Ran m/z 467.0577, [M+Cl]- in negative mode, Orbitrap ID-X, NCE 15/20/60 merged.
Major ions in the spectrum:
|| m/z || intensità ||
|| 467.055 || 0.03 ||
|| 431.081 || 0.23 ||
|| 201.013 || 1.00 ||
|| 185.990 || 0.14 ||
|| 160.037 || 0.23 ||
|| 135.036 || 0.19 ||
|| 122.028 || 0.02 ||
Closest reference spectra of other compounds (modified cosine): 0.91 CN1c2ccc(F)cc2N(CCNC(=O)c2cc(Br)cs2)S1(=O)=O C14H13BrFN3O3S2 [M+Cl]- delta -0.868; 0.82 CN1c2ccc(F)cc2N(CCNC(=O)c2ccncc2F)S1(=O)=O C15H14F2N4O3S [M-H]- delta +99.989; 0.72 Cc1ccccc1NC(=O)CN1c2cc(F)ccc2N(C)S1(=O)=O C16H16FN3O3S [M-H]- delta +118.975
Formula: C17H16F4N4O3S
The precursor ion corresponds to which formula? C17H16ClF4N4O3S-
Which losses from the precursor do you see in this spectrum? ClH (hydrogen chloride) to 431.081
In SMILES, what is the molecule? c12ccc(F)cc1N(CCNC(=O)Nc1ccccc1C(F)(F)F)S(=O)(=O)N2C
